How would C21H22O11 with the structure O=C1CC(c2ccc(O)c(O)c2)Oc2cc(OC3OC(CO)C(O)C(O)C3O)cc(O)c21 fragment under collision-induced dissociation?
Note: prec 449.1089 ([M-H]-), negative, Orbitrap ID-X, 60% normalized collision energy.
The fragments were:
```text
65.003,"0.09" "C4HO-"
83.014,"0.05" "C4H3O2-"
107.014,"0.22" "C6H3O2-"
109.029,"0.04" "C6H5O2-"
125.024,"0.03" "C6H5O3-"
135.045,"1.00" "C8H7O2-"
151.004,"0.76" "C7H3O4-"
175.004,"0.04" "C9H3O4-"
```
